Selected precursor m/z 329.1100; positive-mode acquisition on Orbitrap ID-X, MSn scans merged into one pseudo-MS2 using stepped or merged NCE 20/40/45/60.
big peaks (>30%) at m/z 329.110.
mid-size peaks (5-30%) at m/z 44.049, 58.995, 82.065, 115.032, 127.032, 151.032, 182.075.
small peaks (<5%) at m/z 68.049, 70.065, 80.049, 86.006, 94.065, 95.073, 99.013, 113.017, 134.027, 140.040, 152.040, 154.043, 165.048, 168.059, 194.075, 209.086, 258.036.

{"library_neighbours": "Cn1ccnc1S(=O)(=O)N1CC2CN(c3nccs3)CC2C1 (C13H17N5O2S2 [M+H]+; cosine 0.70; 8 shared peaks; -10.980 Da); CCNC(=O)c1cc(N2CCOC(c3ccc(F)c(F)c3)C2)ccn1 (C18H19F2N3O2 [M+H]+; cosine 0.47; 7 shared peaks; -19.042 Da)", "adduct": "[M+H]+", "formula": "C13H20N4O2S2", "fragments": "182.075 C8H12N3S+, 151.032 C7H7N2S+, 127.032 C5H7N2S+, 115.032 C4H7N2S+, 94.065 C6H8N+, 86.006 C3H4NS+, 82.065 C5H8N+, 44.049 C2H6N+", "smiles": "O=S(=O)(N1CCCC1)N1CC2CN(c3nccs3)CC2C1"}
